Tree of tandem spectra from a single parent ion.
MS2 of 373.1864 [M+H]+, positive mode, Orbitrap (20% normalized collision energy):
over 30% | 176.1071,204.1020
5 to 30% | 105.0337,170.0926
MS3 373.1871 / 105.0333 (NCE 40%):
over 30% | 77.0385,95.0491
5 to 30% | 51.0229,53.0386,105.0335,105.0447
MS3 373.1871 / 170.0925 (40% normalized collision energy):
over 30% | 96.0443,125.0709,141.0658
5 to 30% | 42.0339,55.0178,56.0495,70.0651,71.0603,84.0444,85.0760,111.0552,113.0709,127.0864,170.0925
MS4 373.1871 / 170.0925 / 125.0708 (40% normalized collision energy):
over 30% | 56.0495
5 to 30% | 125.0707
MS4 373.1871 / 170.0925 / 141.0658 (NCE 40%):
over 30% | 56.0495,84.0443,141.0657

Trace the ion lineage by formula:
C19H25N4O4+, minus C12H20N4O3 gives C7H5O+
C19H25N4O4+, minus C12H13NO2 gives C7H12N3O2+, minus CH3NO gives C6H9N2O+
C19H25N4O4+, minus C12H13NO2 gives C7H12N3O2+, minus CH3N gives C6H9N2O2+
FORMULA: C19H24N4O4
SMILES: CC(C)C(NC(=O)c1ccccc1)C(=O)NCc1cc(=O)n(C)c(=O)n1C
